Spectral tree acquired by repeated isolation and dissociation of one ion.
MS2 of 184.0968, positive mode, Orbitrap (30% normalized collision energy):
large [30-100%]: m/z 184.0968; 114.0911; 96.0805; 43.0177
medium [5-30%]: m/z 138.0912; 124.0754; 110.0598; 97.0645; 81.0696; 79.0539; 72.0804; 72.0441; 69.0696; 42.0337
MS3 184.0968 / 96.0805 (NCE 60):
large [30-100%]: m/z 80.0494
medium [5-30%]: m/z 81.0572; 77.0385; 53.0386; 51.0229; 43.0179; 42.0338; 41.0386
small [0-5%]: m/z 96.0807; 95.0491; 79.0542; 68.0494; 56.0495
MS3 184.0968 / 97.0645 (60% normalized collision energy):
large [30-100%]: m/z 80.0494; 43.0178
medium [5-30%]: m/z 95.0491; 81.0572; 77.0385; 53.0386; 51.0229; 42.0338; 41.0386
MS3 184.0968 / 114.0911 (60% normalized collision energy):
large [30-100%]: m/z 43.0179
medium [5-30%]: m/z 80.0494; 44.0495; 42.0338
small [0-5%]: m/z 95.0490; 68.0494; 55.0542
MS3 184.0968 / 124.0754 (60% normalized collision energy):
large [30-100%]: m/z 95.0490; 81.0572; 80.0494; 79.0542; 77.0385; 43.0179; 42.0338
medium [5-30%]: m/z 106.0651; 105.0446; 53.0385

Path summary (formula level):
C9H14NO3+, minus C3H4O3 gives C6H10N+
C9H14NO3+, minus C2H4O2 gives C7H10NO+
Question: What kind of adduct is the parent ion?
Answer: [M+H]+
Question: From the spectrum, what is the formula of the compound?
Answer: C9H13NO3
Question: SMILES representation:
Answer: CCC(C(=O)O)c1c(C)noc1C
